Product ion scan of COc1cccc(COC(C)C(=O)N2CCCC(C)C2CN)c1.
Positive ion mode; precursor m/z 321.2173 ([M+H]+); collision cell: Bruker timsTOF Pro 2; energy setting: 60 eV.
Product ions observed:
Strong (30-100%): 91.0548, 121.0654, 77.0386 | Medium (5-30%): 78.0462, 106.0419, 65.0390 | Weak (0-5%): 178.0666
Ion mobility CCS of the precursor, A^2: 171.3
